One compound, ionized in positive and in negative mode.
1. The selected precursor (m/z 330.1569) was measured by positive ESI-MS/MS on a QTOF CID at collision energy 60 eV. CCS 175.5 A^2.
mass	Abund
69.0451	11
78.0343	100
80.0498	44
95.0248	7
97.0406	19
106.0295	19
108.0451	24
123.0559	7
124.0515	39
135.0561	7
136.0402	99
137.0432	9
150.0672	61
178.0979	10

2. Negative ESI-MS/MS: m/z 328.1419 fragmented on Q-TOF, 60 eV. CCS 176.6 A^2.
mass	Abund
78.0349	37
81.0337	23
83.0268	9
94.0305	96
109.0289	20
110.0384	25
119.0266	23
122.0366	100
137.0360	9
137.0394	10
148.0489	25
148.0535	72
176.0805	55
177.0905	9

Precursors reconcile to 329.1496 from 330.1569 as [M+H]+; 329.1492 from 328.1419 as [M-H]-.
{"formula": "C16H19N5O3", "fragments": "from the [M+H]+ precursor, 150.0672 C7H8N3O+; 136.0402 C7H6NO2+; 124.0515 C5H6N3O+; 80.0498 C5H6N+; 78.0343 C5H4N+", "smiles": "COc1ncccc1C(=O)NC1CCCN(c2ncc[nH]c2=O)C1", "name": "2-methoxy-N-[1-(3-oxo-3,4-dihydropyrazin-2-yl)piperidin-3-yl]pyridine-3-carboxamide"}
